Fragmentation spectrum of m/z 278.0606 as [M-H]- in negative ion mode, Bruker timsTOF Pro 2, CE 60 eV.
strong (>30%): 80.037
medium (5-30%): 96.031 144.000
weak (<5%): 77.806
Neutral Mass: 279.0678
Formula: C12H13N3O3S
Precursor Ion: C12H12N3O3S-
Groups: aniline nitrogen; sulfonamide; benzene ring; pyrazole
Smiles: Cc1[nH]ncc1S(=O)(=O)N1CCOc2ccccc21
